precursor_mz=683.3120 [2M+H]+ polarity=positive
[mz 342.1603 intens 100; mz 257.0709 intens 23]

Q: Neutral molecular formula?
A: C14H23N5O3S
Q: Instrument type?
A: Bruker timsTOF Pro 2
Q: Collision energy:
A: 40 eV
Q: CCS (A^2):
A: 252.8
